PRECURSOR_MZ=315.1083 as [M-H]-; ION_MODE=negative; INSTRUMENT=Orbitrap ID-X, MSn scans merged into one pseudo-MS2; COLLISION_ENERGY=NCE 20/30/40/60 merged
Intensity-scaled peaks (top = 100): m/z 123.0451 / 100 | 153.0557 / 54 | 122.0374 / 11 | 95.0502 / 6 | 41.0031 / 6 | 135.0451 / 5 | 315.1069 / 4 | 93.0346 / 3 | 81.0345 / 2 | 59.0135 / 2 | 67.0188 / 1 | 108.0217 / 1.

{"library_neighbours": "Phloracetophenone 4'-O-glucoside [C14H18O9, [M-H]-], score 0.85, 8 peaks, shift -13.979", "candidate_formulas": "C14H20O8 (-0.8 ppm), C12H20ClF3N2O2 (-3.0 ppm), C15H16N4O4 (-5.0 ppm); 28 CHNOPSFCl formulas within 5 ppm", "formula": "C14H20O8", "precursor_ion": "C14H19O8-", "class": "Organooxygen compounds / Carbohydrates and carbohydrate conjugates", "np_class": "Shikimates and Phenylpropanoids > Phenylethanoids (C6-C2) > Phenylethanoids", "smiles": "OCCc1ccc(OC2OC(CO)C(O)C(O)C2O)c(O)c1", "name": "2-Hydroxy-4-(2-hydroxyethyl)phenyl-beta-D-glucopyranoside", "reported_from": "Olea europaea"}
